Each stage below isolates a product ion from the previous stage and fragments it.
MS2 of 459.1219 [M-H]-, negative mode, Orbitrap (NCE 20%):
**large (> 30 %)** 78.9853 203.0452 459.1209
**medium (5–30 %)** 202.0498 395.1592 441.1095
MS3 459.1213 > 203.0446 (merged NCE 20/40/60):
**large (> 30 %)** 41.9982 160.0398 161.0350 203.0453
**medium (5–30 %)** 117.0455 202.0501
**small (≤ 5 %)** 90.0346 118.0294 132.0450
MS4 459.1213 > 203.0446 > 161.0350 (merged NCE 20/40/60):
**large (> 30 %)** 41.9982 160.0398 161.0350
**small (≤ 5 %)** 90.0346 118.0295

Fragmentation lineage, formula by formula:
C22H23N2O7S- -(C12H16O4S)-> C10H7N2O3- -(C2H2O)-> C8H5N2O2-
Question: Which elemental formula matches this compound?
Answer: C22H24N2O7S
Question: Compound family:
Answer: Isoindolines
Question: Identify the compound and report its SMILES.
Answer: CCOc1cc(C(CS(C)(=O)=O)N2C(=O)c3cccc(NC(C)=O)c3C2=O)ccc1OC
Question: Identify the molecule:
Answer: Apremilast
